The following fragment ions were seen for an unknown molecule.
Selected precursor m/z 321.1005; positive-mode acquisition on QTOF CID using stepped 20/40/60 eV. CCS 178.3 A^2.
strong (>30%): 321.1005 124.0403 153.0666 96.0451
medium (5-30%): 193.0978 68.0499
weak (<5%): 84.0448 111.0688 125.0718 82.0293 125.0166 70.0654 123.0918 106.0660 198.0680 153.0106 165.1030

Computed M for [M+H]+: 321.1005 - 1.0073 = 320.0932
Formula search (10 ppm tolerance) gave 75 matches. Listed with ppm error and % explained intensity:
C16H17ClN2O3 +1.4 ppm, 100%
C15H17N2O4P +2.0 ppm, 100%
C14H16N4O3S -3.4 ppm, 100%
C14H13FN4O4 +3.6 ppm, 100%
Fragment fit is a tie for C16H17ClN2O3 and C15H17N2O4P. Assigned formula C16H17ClN2O3 (+1.4 ppm, RDBE 9).
Product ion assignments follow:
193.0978 C10H13N2O2+, loss of C6H5ClO
153.0666 C7H9N2O2+, loss of C9H9ClO
125.0718 C6H9N2O+, loss of C10H9ClO2
124.0403 C6H6NO2+, loss of C10H12ClNO
96.0451 C5H6NO+, loss of C11H12ClNO2
84.0448 C4H6NO+, loss of C12H12ClNO2
68.0499 C4H6N+, loss of C12H12ClNO3
Bond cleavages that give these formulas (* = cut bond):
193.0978 *C1CCN(C(=O)c2oc(C)nc2C)C1
124.0403 *C(=O)c1oc(C)nc1C
96.0451 *c1oc(C)nc1C
84.0448 *OC1CCN(*)C1
The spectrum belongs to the C16H17ClN2O3 compound Cc1nc(C)c(C(=O)N2CCC(Oc3cccc(Cl)c3)C2)o1.
